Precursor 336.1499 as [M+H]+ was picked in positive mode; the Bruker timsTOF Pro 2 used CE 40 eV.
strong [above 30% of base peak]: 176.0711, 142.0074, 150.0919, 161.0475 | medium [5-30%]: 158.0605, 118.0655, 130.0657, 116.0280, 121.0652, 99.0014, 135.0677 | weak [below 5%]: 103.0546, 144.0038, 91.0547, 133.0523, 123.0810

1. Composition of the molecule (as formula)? C15H21N5O2S
2. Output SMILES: COc1ccccc1C(CNC(=O)Nc1nnc(C)s1)N(C)C
